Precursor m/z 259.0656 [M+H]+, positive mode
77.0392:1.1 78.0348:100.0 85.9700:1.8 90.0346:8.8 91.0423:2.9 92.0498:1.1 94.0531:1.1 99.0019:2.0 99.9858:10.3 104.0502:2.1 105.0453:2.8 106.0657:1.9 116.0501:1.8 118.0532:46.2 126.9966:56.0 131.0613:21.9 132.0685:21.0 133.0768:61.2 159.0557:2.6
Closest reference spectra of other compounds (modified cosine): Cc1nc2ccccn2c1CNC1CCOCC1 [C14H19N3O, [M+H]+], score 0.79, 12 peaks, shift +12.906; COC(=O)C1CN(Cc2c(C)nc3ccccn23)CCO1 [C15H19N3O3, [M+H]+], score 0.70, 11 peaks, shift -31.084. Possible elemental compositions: C8H13ClF2N2O3 (+0.2 ppm), C13H16Cl2O (+1.9 ppm), C12H10N4OS (+3.1 ppm), C9H8F2N4O3 (+7.3 ppm), C7H10F4N4S (+8.1 ppm); 33 CHNOPSFCl formulas within 10 ppm. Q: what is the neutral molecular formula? C12H10N4OS. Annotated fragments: 133.0768 C8H9N2+, 126.9966 C4H3N2OS+, 118.0532 C7H6N2+. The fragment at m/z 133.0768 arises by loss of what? C4H2N2OS. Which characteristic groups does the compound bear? amide; pyridine; imidazole; thiazole. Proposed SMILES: Cc1nc2ccccn2c1C(=O)Nc1nccs1. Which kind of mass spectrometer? Bruker timsTOF Pro 2. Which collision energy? 60 eV. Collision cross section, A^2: 152.9.
